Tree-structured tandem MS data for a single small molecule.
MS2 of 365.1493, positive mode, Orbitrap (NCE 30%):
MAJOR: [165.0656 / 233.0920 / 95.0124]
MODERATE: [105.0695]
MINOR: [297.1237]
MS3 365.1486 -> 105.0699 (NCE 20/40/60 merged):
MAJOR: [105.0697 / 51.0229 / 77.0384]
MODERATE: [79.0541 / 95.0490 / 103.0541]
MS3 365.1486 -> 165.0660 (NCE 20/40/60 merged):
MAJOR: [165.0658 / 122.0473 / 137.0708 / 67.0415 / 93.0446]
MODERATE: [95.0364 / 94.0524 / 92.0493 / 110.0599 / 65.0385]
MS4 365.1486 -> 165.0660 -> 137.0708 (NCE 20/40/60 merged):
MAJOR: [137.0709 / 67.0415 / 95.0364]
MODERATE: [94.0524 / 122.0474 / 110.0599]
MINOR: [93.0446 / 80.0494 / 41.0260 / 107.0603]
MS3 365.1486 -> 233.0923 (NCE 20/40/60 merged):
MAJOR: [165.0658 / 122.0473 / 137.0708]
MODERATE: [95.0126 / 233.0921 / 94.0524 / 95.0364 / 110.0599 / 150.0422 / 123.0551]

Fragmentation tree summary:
C21H21N2O4+ -(C13H12N2O4)-> C8H9+
C21H21N2O4+ -(C13H12O2)-> C8H9N2O2+ -(CO)-> C7H9N2O+
C21H21N2O4+ -(C9H8O)-> C12H13N2O3+
1. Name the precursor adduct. [M+H]+
2. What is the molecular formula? C21H20N2O4
3. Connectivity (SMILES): c1cc(OC)c(NC(=O)c2ccco2)cc1NC(=O)CCc1ccccc1
